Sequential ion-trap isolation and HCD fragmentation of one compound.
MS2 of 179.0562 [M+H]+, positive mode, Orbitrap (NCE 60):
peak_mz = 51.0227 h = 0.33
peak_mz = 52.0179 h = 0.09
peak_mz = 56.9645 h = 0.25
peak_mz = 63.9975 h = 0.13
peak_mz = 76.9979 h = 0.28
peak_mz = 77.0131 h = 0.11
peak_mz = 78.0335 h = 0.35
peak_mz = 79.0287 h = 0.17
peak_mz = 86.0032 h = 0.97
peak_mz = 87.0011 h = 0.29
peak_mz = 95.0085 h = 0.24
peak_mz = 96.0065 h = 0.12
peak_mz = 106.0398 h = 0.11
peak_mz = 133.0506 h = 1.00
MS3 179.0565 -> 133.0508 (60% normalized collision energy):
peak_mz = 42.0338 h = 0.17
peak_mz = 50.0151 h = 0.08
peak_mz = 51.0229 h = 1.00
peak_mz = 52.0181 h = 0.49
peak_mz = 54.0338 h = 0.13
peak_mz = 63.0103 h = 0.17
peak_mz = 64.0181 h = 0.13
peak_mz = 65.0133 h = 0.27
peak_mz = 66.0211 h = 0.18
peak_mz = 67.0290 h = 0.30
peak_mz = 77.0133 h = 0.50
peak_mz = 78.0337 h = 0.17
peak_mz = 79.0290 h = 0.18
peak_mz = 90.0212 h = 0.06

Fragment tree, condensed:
C7H7N4O2+ -(CH2O2)-> C6H5N4+
Deduce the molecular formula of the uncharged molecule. C7H6N4O2. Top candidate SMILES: Cn1ncc2c(C(=O)O)ncnc21. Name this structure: 1-METHYL-1H-PYRAZOLO[3,4-D]PYRIMIDINE-4-CARBOXYLIC ACID.
